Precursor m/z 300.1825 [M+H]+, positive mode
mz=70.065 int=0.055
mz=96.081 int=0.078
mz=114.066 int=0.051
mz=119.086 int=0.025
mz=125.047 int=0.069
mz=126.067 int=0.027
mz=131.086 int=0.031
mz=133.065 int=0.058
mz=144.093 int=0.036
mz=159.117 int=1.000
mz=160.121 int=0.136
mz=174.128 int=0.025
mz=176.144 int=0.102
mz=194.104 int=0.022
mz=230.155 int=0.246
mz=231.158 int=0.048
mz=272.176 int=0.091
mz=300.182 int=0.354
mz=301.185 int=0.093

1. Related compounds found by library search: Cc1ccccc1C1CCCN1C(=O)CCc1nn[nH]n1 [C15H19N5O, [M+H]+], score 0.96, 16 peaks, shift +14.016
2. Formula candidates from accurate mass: C13H22FN5O2 (-1.8 ppm), C16H21N5O (+2.0 ppm), C12H26FNO6 (+2.7 ppm), C8H25N7O3S (+4.2 ppm), C11H21F4N5 (+6.4 ppm); 17 CHNOPSFCl formulas within 10 ppm
3. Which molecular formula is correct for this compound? C16H21N5O
4. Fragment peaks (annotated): 230.155 C15H20NO+; 176.144 C12H18N+; 159.117 C12H15+
5. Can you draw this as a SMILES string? Cc1ccc(C2CCCN2C(=O)CCc2nn[nH]n2)cc1C
6. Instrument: Bruker timsTOF Pro 2
7. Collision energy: 20 eV
8. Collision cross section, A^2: 173.4
